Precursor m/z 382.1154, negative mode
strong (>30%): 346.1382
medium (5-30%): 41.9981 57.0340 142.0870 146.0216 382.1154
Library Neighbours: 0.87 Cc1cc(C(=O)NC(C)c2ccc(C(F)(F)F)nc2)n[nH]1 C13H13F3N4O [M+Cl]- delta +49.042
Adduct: [M+Cl]-
Formula: C15H20F3N3O3
Precursor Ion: C15H20ClF3N3O3-
Fragments: 346.1382 C15H19F3N3O3-; 146.0216 C6H3F3N-; 142.0870 C7H12NO2-; 57.0340 C3H5O-; 41.9981 CNO-
Smiles: CC1COCC(CO)(CNC(=O)c2ccnc(C(F)(F)F)c2)N1C
Instrument: Orbitrap ID-X, MSn scans merged into one pseudo-MS2
Collision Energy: NCE 20/30/40/60 merged
